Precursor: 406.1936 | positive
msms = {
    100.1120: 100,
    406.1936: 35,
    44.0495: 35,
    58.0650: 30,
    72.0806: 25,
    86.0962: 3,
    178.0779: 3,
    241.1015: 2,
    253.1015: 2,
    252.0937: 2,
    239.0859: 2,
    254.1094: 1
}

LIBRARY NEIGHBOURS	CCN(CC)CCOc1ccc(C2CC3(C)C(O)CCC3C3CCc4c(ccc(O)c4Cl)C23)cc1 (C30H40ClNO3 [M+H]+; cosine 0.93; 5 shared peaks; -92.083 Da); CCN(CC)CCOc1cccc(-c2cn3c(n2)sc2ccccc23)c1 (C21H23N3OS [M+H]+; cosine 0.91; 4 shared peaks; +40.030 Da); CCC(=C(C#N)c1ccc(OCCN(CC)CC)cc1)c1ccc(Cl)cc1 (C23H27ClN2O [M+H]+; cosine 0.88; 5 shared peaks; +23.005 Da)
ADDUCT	[M+H]+
NEUTRAL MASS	405.1859
FORMULA	C26H28ClNO
GROUPS	tertiary amine; benzene ring
SMILES	CCN(CC)CCOc1ccc(C(=C(Cl)c2ccccc2)c2ccccc2)cc1
NAME	Enclomiphene
INSTRUMENT	Orbitrap ID-X, MSn scans merged into one pseudo-MS2
COLLISION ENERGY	stepped or merged NCE 20/40/45/60
